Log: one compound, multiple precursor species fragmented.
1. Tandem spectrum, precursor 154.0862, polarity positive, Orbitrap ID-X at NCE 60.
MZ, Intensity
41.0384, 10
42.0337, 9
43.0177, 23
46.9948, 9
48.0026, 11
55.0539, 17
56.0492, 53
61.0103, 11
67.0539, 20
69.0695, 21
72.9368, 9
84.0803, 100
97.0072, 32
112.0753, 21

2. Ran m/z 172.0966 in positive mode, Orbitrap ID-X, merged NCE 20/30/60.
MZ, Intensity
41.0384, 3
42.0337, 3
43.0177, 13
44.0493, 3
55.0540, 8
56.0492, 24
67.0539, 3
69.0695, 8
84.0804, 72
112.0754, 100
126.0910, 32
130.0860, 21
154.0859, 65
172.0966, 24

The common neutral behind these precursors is 171.0895 from 154.0862 as [M+H-H2O]+, 171.0893 from 172.0966 as [M+H]+.
{"formula": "C8H13NO3", "fragments": "from the [M+H]+ precursor, 154.0859 C8H12NO2+, 126.0910 C7H12NO+, 112.0754 C6H10NO+, 84.0804 C5H10N+, 56.0492 C3H6N+", "name": "1-acetylpiperidine-3-carboxylic acid", "smiles": "CC(=O)N1CCCC(C(=O)O)C1"}
